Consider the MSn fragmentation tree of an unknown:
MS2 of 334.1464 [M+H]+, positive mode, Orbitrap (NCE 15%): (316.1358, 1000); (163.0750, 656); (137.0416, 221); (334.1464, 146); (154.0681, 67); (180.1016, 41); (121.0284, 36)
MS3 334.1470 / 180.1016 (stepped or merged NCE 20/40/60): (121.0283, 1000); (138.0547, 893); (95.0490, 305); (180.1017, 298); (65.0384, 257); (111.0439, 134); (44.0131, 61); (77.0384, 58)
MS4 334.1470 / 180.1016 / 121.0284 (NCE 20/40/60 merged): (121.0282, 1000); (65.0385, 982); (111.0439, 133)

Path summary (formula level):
C18H24NO3S+, minus C8H10OS gives C10H14NO2+, minus C3H9N gives C7H5O2+
What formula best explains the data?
C18H23NO3S
Top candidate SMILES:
CC(C)Oc1ccc(C(=O)NCC(C)(O)Cc2ccsc2)cc1
